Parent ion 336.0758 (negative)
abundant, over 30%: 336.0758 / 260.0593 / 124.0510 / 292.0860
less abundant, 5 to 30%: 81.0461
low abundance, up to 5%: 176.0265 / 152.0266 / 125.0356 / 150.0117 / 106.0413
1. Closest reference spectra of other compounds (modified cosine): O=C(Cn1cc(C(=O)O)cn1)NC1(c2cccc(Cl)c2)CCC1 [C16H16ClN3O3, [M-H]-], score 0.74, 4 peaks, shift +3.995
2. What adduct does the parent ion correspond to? [M-H]-
3. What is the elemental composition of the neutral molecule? C15H16ClN3O4
4. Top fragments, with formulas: 292.0860 C14H15ClN3O2-, 260.0593 C13H11ClN3O-, 124.0510 C5H6N3O-
5. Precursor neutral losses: CO2 (carbon dioxide) to 292.0860
6. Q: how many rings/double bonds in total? 9
7. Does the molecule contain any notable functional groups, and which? carboxylic acid, amide, methoxy, benzene ring, pyrazole, aryl chloride
8. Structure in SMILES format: COC(CNC(=O)c1n[nH]c(C)c1C(=O)O)c1cccc(Cl)c1
9. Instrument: Bruker timsTOF Pro 2
10. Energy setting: 20/40/60 eV combined
11. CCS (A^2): 179.6
